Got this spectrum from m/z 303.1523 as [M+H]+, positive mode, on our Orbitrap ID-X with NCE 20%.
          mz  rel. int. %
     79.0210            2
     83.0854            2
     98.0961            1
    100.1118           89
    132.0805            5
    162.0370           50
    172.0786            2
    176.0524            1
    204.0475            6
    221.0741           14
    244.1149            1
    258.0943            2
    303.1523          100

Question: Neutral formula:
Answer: C17H22N2OS
Question: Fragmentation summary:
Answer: 221.0741 C11H13N2OS+, 162.0370 C9H8NS+, 100.1118 C6H14N+
Question: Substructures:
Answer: amide; thioether; benzene ring; indole
Question: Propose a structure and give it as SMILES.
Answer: O=C(CSc1cn(C)c2ccccc12)NC1CCCCC1
